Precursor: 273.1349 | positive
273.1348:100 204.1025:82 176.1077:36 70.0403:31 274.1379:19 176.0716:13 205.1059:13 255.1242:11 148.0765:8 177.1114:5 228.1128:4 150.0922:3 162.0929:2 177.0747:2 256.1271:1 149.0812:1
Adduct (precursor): [M+H]+
Elemental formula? C14H16N4O2
What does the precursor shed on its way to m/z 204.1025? C2H3N3
Proposed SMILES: CC(C(=O)N1CCCc2cccc(O)c21)n1cncn1
Library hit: 1-(8-hydroxy-1,2,3,4-tetrahydroquinolin-1-yl)-2-(1H-1,2,4-triazol-1-yl)propan-1-one
Which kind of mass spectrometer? Bruker timsTOF Pro 2
Collision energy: 20 eV
CCS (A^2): 162.9
